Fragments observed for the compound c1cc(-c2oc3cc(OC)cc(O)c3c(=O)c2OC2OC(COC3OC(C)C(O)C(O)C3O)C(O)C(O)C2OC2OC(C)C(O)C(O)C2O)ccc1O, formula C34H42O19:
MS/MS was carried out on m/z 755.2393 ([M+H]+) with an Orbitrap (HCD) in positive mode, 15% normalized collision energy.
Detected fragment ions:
85.0282 (4, C4H5O2+), 129.0545 (5, C6H9O3+), 147.0651 (4, C6H11O4+), 239.0916 (2), 293.1238 (2, C12H21O8+), 301.0710 (100, C16H13O6+), 463.1241 (11, C22H23O11+)
